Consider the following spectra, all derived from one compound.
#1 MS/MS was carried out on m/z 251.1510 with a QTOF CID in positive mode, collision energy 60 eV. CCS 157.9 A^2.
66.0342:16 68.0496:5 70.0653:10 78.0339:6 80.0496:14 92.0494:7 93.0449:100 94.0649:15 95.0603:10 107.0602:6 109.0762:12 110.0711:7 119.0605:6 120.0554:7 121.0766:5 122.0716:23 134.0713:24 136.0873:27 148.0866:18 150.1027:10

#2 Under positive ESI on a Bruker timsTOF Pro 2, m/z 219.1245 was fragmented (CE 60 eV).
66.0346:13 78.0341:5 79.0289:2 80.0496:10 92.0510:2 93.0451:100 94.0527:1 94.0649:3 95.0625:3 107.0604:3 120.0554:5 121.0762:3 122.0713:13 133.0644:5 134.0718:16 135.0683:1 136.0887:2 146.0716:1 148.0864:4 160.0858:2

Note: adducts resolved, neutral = 250.1437 from 251.1510 as [M+H]+, 250.1434 from 219.1245 as [M+H-CH3OH]+.
FORMULA	C12H18N4O2
FRAGMENTS	from the [M+H]+ precursor, 148.0866 C8H10N3+, 136.0873 C7H10N3+, 134.0713 C7H8N3+, 122.0716 C6H8N3+, 93.0449 C5H5N2+
SMILES	COCCN1CCN(c2nccc(C)n2)CC1=O
